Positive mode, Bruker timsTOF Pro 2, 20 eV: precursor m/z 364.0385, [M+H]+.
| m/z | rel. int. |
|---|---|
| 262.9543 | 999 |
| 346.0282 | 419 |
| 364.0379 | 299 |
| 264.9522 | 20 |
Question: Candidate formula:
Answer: C15H13ClF3NO2S
Question: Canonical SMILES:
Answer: CC1(O)CCN(C(=O)c2sc3cc(C(F)(F)F)ccc3c2Cl)C1
